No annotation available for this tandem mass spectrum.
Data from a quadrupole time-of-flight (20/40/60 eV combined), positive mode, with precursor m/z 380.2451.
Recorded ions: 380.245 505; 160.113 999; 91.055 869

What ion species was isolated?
[M+H]+
Neutral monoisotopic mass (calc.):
379.2372
Which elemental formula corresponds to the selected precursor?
C22H30N5O+
For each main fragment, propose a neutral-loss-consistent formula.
160.113 C11H14N+, 91.055 C7H7+
Deduce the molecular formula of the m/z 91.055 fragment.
C7H7+
Precursor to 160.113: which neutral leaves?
C11H16N4O
Substructure-indicative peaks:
91.055 = benzyl/tropylium
What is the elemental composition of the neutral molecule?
C22H29N5O
Number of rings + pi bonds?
11
Which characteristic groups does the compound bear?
amide; tertiary amine; benzene ring; piperazine; pyrrolidine; pyrazole
Structure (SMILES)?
O=C(C1CCCN1Cc1ccccc1)N1CCN(c2cc(C3CC3)n[nH]2)CC1
